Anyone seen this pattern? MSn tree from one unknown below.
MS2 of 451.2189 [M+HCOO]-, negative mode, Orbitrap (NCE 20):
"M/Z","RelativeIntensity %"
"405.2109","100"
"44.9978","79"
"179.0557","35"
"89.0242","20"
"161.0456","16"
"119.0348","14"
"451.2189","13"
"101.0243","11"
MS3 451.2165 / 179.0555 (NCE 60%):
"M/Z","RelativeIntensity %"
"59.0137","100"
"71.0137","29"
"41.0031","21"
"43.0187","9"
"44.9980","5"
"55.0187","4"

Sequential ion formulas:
C20H35O11-, minus C14H24O5 gives C6H11O6-
Q: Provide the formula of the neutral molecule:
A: C19H34O9
Q: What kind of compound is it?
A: Terpene glycosides
Q: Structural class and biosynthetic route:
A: Terpenoids / Apocarotenoids / Megastigmanes
Q: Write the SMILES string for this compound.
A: CC(O)C=CC1(O)C(C)C(OC2OC(CO)C(O)C(O)C2O)C(O)CC1(C)C
